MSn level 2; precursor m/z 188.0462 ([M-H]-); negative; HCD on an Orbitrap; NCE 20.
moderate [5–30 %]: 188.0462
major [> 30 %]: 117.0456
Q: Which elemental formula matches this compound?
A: C9H7N3O2
Q: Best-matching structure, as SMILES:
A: O=C(O)c1ccc(-n2cnnc2)cc1
